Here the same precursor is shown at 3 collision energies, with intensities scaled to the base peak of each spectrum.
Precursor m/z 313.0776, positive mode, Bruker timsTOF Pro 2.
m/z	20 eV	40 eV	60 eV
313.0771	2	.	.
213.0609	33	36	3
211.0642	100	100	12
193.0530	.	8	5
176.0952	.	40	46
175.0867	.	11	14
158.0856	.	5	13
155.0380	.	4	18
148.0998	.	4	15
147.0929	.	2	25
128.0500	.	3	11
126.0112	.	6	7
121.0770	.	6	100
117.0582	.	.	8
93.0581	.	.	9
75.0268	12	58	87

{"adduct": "[M+H]+", "fragments": "211.0642 C10H12ClN2O+; 176.0952 C10H12N2O+; 175.0867 C10H11N2O+; 155.0380 C7H8ClN2+; 148.0998 C9H12N2+; 128.0500 C9H6N+; 75.0268 C3H7S+", "formula": "C14H17ClN2O2S", "smiles": "C(=O)(Nc1cc(N2CCCC2=O)ccc1Cl)C(C)SC"}
